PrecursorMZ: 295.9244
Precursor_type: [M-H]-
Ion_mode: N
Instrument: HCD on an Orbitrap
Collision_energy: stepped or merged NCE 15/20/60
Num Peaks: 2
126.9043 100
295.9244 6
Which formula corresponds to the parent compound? C7H8INO2S. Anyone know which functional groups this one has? carboxylic acid; thiazole. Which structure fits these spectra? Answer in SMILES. CC(C)(C(=O)O)c1csc(I)n1.
